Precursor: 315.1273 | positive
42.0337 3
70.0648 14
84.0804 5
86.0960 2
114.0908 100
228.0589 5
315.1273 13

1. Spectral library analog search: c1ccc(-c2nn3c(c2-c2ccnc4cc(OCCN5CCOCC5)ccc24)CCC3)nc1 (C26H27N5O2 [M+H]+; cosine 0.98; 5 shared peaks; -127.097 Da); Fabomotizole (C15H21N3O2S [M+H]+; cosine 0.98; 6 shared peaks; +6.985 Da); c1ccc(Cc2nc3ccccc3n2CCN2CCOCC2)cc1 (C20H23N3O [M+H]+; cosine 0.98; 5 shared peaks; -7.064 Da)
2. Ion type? [M+H]+
3. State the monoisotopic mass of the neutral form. 314.1201
4. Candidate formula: C16H18N4OS
5. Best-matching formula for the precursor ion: C16H19N4OS+
6. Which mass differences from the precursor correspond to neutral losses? C4H9NO (morpholine) to 228.0589
7. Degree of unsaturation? 10
8. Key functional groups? tertiary amine; thioether; benzene ring; pyridine; morpholine
9. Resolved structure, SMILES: c1ccc2c(c1)ccc1nnc(SCCN3CCOCC3)n12
10. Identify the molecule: 2-(4-morpholinyl)ethyl [1,2,4]triazolo[4,3-a]quinolin-1-yl sulfide
11. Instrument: Orbitrap ID-X
12. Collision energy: NCE 20/30/60 merged
